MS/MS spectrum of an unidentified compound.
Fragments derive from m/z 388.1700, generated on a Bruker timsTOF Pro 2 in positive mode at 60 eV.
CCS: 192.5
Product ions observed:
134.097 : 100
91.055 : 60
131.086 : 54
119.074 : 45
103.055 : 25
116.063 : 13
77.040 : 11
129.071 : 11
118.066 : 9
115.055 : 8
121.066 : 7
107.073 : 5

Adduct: [M+H]+
Formula: C20H25N3O3S
Name: 3-(2-methyl-2,3-dihydro-1H-inden-2-yl)-1-{1-[4-(methylsulfamoyl)phenyl]ethyl}urea
Smiles: CNS(=O)(=O)c1ccc(C(C)NC(=O)NC2(C)Cc3ccccc3C2)cc1
